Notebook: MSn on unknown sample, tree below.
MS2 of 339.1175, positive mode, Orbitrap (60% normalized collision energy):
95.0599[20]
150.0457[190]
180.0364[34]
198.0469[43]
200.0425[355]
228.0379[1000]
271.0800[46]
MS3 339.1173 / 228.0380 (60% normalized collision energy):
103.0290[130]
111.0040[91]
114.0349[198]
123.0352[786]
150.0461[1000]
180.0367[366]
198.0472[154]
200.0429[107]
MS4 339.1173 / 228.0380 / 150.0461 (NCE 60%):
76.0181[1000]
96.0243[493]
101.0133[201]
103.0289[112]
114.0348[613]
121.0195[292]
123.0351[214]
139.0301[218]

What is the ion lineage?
C14H14F3N6O+, minus C5H9N3 gives C9H5F3N3O+
1. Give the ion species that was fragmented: [M+H]+
2. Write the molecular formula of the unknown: C14H13F3N6O
3. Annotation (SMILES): Cn1nc(C(F)(F)F)c2cc(C(=O)NCCn3cccn3)cnc21
